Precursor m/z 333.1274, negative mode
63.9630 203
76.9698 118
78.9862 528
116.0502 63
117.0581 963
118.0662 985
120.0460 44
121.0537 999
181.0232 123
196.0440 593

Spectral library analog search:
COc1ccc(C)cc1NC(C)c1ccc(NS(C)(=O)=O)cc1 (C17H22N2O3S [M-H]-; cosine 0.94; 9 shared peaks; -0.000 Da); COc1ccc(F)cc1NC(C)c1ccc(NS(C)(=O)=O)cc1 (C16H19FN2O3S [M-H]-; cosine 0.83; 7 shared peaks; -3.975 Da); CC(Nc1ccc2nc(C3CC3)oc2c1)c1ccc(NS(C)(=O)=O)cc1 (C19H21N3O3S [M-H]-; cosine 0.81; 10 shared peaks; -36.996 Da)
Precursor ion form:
[M-H]-
Monoisotopic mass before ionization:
334.1351
What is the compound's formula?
C17H22N2O3S
Fragment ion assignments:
196.0440 C9H10NO2S-, 121.0537 C7H7NO-, 118.0662 C8H8N-, 117.0581 C8H7N-, 116.0502 C8H6N-, 78.9862 CH3O2S-, 76.9698 CHO2S-, 63.9630 O2S-
Structure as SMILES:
COc1cc(C)ccc1NC(C)c1ccc(NS(C)(=O)=O)cc1
Which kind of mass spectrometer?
Bruker timsTOF Pro 2
Energy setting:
60 eV
CCS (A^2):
190.5
